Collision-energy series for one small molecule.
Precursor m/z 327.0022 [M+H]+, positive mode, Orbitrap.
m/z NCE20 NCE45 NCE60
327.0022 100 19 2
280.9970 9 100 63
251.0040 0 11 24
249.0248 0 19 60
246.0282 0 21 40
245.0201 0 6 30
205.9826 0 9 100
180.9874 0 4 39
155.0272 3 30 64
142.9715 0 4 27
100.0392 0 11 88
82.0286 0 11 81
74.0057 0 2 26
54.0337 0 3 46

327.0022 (C13H12ClN2O2S2+) rules the low-energy spectrum, and 205.9826 (C10H5ClNS+) rules the high-energy one.
1. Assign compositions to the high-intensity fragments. 280.9970 C12H10ClN2S2+; 251.0040 C11H8ClN2OS+; 246.0282 C12H10N2S2+; 245.0201 C12H9N2S2+; 205.9826 C10H5ClNS+; 155.0272 C6H7N2OS+; 142.9715 C6H4ClS+
2. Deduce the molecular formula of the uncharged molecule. C13H11ClN2O2S2
3. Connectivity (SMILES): CSc1ncc(CC(=O)O)c(Sc2ccc(Cl)cc2)n1
